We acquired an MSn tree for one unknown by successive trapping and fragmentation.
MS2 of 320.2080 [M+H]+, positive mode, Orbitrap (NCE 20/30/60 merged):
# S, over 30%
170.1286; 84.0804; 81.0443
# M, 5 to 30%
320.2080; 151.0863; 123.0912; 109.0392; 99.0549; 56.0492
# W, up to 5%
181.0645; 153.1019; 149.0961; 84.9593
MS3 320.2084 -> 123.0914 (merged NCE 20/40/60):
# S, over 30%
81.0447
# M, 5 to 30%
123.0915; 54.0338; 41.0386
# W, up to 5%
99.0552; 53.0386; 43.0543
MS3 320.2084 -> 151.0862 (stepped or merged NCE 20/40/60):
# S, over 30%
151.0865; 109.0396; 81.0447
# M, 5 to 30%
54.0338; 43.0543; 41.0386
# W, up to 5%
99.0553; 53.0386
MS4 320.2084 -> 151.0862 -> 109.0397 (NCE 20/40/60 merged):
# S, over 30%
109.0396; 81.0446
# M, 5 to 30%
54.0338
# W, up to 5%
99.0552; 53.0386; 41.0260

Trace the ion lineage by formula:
C16H26N5O2+ -(C9H15N3O2)-> C7H11N2+
C16H26N5O2+ -(C8H15N3O)-> C8H11N2O+ -(C3H6)-> C5H5N2O+
Which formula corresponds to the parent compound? C16H25N5O2
SMILES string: CC(C)n1ccc(CC(=O)N2CCCC(N3CCNC3=O)C2)n1
